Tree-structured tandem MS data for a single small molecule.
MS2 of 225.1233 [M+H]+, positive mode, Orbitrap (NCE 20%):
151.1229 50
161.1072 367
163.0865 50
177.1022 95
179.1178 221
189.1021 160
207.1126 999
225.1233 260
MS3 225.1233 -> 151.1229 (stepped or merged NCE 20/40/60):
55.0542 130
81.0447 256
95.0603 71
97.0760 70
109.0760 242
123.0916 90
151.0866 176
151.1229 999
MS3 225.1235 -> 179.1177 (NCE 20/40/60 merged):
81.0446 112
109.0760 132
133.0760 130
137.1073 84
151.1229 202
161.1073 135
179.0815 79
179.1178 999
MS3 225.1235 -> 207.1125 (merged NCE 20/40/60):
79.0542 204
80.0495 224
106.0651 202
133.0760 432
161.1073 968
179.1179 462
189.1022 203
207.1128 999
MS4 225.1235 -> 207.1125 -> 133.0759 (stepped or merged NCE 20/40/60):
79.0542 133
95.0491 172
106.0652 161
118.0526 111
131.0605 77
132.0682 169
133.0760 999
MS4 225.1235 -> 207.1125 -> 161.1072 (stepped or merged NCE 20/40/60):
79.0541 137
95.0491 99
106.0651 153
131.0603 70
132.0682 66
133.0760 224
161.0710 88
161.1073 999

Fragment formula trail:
C11H17N2O3+ -(C2H2O3)-> C9H15N2+
C11H17N2O3+ -(CH2O2)-> C10H15N2O+
C11H17N2O3+ -(H2O)-> C11H15N2O2+ -(C3H6O2)-> C8H9N2+
C11H17N2O3+ -(H2O)-> C11H15N2O2+ -(CH2O2)-> C10H13N2+
- What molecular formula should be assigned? C11H16N2O3
- Library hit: 1-ethyl-3-(oxan-4-yl)-1H-pyrazole-4-carboxylic acid
- Enter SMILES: CCn1cc(C(=O)O)c(C2CCOCC2)n1
